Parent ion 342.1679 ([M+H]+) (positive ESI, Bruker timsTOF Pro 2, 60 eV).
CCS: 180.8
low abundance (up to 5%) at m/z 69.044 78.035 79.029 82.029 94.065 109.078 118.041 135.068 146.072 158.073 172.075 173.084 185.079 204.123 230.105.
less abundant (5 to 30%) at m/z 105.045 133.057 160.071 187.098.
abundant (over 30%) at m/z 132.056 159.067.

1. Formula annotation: C16H19N7O2
2. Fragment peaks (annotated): 187.098 C10H11N4+, 159.067 C8H7N4+, 132.056 C7H6N3+, 118.041 C6H4N3+
3. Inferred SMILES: Cn1c(N2CCC(Nc3nccn4nccc34)C2)cc(=O)n(C)c1=O
